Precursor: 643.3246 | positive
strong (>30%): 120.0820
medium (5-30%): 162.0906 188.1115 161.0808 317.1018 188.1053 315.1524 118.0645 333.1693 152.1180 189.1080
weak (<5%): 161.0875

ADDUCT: [2M+H]+
FORMULA: C18H19N5O
FRAGMENTS: 188.1053 C12H14NO+; 162.0906 C10H12NO+; 161.0808 C8H9N4+; 120.0820 C8H10N+; 118.0645 C8H8N+
GROUPS: amide; nitrile; benzene ring; pyrimidine
SMILES: Cc1cc(C#N)nc(NC(C)c2ccc(NC(=O)C3CC3)cc2)n1
INSTRUMENT: Bruker timsTOF Pro 2
COLLISION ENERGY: 60 eV
CCS: 247.0
